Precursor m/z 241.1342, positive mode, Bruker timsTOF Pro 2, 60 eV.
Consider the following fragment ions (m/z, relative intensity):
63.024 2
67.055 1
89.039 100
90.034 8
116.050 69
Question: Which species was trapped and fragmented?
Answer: [M+H]+
Question: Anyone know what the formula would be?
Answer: C15H16N2O
Question: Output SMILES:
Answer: N#Cc1cccc(CNC(=O)CC2C=CCC2)c1
